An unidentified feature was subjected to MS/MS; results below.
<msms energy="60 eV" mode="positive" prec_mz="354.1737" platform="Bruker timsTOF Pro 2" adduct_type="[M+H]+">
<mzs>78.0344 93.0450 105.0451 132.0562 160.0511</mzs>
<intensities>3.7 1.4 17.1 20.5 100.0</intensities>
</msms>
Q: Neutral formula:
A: C19H20FN5O
Q: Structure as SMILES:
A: c1cc(C)nc2c(C(=O)N3CCC(Nc4ccccc4F)CC3)cnn12
